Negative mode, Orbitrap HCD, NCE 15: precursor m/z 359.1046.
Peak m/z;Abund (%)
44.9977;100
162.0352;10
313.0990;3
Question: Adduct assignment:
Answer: [M+HCOO]-
Question: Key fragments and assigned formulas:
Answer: 313.0990 C17H14FN2O3-
Question: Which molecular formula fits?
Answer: C17H15FN2O3
Question: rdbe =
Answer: 11
Question: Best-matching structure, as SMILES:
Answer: Cc1cc(C(=O)NCc2cc(-c3ccc(F)cc3)on2)c(C)o1
